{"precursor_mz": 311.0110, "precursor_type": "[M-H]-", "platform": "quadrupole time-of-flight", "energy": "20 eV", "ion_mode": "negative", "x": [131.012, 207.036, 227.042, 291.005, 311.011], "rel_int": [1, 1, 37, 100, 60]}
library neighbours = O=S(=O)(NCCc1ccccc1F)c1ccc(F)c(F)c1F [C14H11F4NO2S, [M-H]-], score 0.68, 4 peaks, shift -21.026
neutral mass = 312.0180
formula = C13H7F3N2O2S
fragments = 291.005 C13H5F2N2O2S-
neutral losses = FH (hydrogen fluoride) to 291.005
smiles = c1(F)cc(F)c(S(=O)(=O)Nc2cccc(C#N)c2)c(F)c1
name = N-(3-cyanophenyl)-2,4,6-trifluorobenzene-1-sulfonamide
